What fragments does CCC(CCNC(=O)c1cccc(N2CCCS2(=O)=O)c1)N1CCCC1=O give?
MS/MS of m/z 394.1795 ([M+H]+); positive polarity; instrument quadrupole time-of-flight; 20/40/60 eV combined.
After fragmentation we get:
104.050; 20 C7H6N+
105.070; 6
117.057; 9 C8H7N+
126.092; 49 C7H12NO+
132.081; 7 C9H10N+
153.139; 63 C9H17N2+
154.123; 62 C9H16NO+
196.044; 12 C9H10NO2S+
224.038; 89 C10H10NO3S+
226.036; 6
309.127; 8 C15H21N2O3S+
394.180; 100 C19H28N3O4S+
CCS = 184.6
